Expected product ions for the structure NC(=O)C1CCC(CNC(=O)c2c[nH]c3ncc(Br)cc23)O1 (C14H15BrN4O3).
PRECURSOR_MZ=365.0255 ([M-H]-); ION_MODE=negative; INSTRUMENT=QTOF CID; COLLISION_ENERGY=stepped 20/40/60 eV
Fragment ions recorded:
|m/z|intensità|
|-----|-----|
|78.9192|130|
|194.9565|913|
|219.9513|77|
|365.0253|999|
